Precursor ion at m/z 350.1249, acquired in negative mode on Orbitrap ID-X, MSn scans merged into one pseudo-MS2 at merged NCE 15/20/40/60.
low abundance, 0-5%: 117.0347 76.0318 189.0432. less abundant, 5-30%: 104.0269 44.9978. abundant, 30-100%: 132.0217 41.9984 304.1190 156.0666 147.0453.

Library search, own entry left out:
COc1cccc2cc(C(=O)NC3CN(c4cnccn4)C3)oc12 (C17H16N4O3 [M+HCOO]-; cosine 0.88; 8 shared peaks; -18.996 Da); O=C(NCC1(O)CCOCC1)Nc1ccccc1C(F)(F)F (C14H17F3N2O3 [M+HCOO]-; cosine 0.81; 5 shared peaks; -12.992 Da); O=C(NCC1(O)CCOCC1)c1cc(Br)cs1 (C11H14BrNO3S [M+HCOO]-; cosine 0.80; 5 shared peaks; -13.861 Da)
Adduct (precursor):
[M+HCOO]-
Determine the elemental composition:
C16H19NO5
Formula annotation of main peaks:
304.1190 C16H18NO5-, 156.0666 C7H10NO3-, 147.0453 C9H7O2-, 132.0217 C8H4O2-, 41.9984 CNO-
What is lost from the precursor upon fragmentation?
CH2O2 (formic acid from the adduct) to 304.1190
What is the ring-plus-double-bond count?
8
Functional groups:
amide; alcohol; methoxy; benzene ring; furan
Compound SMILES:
COc1cccc2cc(C(=O)NCC3(O)CCOCC3)oc12
